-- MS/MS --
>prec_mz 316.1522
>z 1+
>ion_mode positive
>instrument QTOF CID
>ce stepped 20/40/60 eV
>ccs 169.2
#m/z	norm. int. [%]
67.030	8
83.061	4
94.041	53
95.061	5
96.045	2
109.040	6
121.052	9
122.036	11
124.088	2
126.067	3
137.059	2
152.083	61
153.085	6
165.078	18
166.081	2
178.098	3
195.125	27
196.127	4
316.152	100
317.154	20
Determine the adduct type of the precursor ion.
[M+H]+
Neutral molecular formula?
C14H17N7O2
Give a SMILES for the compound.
COc1ccnc(N2CCN(C(=O)c3nccnc3N)CC2)n1
What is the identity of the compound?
3-[4-(4-methoxypyrimidin-2-yl)piperazine-1-carbonyl]pyrazin-2-amine
